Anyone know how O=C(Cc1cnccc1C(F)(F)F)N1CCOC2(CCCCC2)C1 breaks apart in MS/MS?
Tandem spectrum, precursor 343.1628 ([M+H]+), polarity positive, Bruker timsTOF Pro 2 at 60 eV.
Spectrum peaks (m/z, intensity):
+++ (> 30 %): 95.0863 [C7H11+], 140.0313, 160.0376 [C7H5F3N+], 161.0455 [C7H6F3N+], 188.0325 [C8H5F3NO+]
++ (5–30 %): 92.0510, 133.0267
CCS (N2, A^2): 181.4
